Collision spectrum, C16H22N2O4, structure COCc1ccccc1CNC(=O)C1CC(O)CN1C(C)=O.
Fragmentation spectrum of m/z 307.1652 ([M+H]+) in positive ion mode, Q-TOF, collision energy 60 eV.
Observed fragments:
* 68.0503: 534 C4H6N+
* 77.0383: 55 C6H5+
* 79.0558: 110 C6H7+
* 86.0604: 999 C4H8NO+
* 91.0533: 82 C7H7+
* 93.0674: 74
* 93.0712: 31 C7H9+
* 105.0701: 58 C8H9+
